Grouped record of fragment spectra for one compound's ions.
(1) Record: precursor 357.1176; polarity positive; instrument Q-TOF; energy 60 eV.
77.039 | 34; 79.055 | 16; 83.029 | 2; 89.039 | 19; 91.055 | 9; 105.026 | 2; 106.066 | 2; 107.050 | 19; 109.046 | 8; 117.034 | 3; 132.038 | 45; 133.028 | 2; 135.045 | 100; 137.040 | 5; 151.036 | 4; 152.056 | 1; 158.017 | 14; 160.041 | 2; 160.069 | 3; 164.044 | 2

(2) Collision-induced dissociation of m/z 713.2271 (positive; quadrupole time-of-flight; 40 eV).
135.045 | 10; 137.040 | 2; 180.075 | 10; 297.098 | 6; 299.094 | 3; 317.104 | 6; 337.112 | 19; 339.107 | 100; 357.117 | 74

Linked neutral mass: 356.1103 from 357.1176 as [M+H]+; 356.1099 from 713.2271 as [2M+H]+
{"formula": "C15H15F3N4O3", "fragments": "from the [2M+H]+ precursor, 357.117 C15H16F3N4O3+, 339.107 C15H14F3N4O2+, 180.075 C6H9F3N3+", "smiles": "c1nn(CC)c(C(F)(F)F)c1NC(=O)NCc1cccc(C(=O)O)c1"}
